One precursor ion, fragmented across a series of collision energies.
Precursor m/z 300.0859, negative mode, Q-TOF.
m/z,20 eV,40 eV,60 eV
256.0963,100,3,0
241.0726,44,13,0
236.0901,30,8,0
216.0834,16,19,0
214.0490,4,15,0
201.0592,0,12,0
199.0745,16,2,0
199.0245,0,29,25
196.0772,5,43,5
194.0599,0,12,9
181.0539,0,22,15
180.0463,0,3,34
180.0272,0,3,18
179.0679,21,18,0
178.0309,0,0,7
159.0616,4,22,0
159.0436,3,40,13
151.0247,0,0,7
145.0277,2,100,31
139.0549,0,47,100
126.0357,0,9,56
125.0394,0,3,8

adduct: [M-H]-
fragments: 256.0963 C13H13F3NO-; 241.0726 C12H10F3NO-; 216.0834 C13H11FNO-; 214.0490 C10H7F3NO-; 199.0245 C9H4F3NO-; 196.0772 C13H10NO-; 194.0599 C13H8NO-; 181.0539 C12H7NO-
formula: C14H14F3NO3
smiles: CN(Cc1cccc(C(F)(F)F)c1)C(=O)C1(C(=O)O)CC1
name: 1-[methyl({[3-(trifluoromethyl)phenyl]methyl})carbamoyl]cyclopropane-1-carboxylic acid
